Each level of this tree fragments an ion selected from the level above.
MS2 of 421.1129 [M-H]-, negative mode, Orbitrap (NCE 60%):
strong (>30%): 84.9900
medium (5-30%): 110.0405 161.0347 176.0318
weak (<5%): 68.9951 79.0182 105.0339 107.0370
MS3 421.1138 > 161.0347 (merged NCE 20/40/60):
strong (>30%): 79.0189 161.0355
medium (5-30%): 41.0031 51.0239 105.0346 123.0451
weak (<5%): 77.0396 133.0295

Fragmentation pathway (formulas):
C19H16F3N4O4- -(C11H11F3N2O2)-> C8H5N2O2-
Candidate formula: C19H17F3N4O4
What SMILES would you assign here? O=C(NCCCn1nc(-c2ccco2)ccc1=O)Nc1ccc(OC(F)(F)F)cc1
